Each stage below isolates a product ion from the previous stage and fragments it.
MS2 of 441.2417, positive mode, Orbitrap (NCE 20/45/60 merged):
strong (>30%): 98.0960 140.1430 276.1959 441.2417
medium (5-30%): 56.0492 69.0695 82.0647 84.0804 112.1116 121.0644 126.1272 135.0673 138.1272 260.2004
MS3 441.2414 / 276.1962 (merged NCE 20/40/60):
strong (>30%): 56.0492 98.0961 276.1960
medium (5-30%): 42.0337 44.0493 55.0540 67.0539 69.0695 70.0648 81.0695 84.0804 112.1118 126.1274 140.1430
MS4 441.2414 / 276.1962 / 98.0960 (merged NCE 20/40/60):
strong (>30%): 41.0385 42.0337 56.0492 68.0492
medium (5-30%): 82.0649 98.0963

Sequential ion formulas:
C22H37N2O5S+, minus C5H11NO3S gives C17H26NO2+, minus C11H14O2 gives C6H12N+
Question: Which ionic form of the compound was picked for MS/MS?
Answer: [M+H]+
Question: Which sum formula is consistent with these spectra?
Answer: C22H36N2O5S
Question: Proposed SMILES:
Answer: CCCCS(=O)(=O)NC(Cc1ccc(OCCCCC2CCNCC2)cc1)C(=O)O
Question: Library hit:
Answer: tirofiban
